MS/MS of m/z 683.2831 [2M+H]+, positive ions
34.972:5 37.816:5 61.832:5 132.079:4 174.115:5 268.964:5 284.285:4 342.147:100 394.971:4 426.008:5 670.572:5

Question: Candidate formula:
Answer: C18H19N3O4
Question: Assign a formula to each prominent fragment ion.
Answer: 132.079 C9H10N+
Question: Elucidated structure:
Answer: COc1cc(=O)[nH]cc1C(=O)NC1CCCN(c2ccccc2)C1=O
Question: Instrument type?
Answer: Bruker timsTOF Pro 2
Question: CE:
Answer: 40 eV
Question: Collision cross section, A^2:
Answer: 268.2
